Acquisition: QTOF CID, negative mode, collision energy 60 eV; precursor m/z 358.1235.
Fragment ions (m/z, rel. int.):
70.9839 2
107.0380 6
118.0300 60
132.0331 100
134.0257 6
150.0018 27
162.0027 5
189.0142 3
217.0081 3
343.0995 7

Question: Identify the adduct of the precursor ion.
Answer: [M-H]-
Question: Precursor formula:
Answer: C18H20N3O3S-
Question: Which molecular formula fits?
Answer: C18H21N3O3S
Question: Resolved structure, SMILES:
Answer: COc1ccc(Nc2nc(C(=O)N3CCOCC3C3CC3)cs2)cc1
